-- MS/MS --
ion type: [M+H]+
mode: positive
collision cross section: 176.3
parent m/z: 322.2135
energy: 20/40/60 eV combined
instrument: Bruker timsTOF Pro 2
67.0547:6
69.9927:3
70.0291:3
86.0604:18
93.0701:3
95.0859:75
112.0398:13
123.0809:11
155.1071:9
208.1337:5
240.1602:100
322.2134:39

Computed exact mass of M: 321.2052
What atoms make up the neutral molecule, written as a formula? C17H27N3O3
Give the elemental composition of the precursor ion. C17H28N3O3+
For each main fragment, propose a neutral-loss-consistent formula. 240.1602 C13H22NO3+, 95.0859 C7H11+, 86.0604 C4H8NO+
To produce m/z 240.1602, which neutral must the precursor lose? C4H6N2
What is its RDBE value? 6
Proposed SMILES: COC(=O)C1CCCCCC1NC(=O)CCCn1ccnc1C
